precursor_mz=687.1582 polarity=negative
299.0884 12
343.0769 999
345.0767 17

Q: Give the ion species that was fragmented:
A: [2M-H]-
Q: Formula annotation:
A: C17H16N2O4S
Q: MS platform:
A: Bruker timsTOF Pro 2
Q: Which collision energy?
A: 20 eV
Q: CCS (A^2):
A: 248.3
